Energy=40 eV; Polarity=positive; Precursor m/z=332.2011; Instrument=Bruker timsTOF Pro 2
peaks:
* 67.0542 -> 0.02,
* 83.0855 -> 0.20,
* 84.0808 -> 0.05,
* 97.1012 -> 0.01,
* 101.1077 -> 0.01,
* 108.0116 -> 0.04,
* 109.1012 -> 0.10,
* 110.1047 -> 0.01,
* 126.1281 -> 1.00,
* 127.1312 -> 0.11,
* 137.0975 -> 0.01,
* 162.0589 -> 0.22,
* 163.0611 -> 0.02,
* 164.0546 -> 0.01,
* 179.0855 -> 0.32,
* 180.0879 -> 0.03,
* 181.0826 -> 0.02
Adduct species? [M+H]+. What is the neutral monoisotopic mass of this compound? 331.1930. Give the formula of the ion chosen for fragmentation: C15H30N3O3S+. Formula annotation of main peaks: 162.0589 C6H12NO2S+; 126.1281 C8H16N+; 83.0855 C6H11+. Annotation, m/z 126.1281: C8H16N+. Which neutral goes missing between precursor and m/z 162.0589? C9H18N2O. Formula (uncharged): C15H29N3O3S. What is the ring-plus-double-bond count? 3. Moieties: amide, primary amine, sulfonamide, pyrrolidine. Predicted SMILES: CS(=O)(=O)N1CCC(CNC(=O)C(N)CC2CCCCC2)C1.
